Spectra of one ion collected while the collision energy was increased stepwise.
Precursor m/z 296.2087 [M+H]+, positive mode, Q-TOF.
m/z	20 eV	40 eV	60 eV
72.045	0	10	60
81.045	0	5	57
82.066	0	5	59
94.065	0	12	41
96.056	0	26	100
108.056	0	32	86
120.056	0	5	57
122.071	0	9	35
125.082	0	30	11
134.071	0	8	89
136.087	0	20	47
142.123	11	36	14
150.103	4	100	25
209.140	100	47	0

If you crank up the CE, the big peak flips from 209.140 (C10H17N4O+) to 96.056 (C4H6N3+).
- Chemical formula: C14H25N5O2
- Output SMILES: CNC(=O)Cn1cc(NCC(C)(C)N2CCOCC2)cn1
- Identify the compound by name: N-methyl-2-(4-{[2-methyl-2-(morpholin-4-yl)propyl]amino}-1H-pyrazol-1-yl)acetamide
